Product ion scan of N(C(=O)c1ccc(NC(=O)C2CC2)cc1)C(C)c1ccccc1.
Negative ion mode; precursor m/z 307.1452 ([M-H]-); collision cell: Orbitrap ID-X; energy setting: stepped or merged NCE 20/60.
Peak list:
41.998 = 6 (CNO-); 92.050 = 21 (C6H6N-); 122.024 = 9; 134.048 = 6 (C7H6N2O-); 159.068 = 16 (C10H9NO-); 160.076 = 7 (C10H10NO-); 239.118 = 3 (C15H15N2O-); 307.145 = 100
